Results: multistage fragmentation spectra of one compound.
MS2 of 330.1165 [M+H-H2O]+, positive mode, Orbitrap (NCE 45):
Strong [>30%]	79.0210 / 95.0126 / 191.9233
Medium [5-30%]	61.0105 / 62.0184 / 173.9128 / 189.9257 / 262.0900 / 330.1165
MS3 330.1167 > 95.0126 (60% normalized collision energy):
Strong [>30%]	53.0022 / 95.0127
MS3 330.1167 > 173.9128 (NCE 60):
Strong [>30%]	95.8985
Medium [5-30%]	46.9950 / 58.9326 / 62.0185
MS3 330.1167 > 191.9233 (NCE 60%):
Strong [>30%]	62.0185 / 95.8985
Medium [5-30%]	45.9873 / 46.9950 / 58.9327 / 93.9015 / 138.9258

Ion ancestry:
C18H20NO3S+ -(C13H17NOS)-> C5H3O2+
FORMULA: C18H21NO4S
SMILES: CC(C)(C)C1CCc2c(sc(NC(=O)c3ccco3)c2C(=O)O)C1
NAME: CaCCinh-A01
